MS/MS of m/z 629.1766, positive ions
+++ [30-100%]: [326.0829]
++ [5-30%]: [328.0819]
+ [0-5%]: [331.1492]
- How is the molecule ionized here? [2M+Na]+
- What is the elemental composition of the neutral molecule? C16H17NO3S
- Top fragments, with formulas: 326.0829 C16H17NNaO3S+
- Which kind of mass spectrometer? Bruker timsTOF Pro 2
- Collision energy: 20/40/60 eV combined
- Collision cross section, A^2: 247.5
